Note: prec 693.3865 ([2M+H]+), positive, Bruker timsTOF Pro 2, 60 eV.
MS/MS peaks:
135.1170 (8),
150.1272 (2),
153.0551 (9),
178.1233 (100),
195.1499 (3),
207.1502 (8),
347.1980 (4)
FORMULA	C19H26N2O4
GROUPS	ester; methoxy; urea; furan
SMILES	COC(=O)c1cc(CNC(=O)N2CC3CC4CC(C3)CC2C4)oc1C
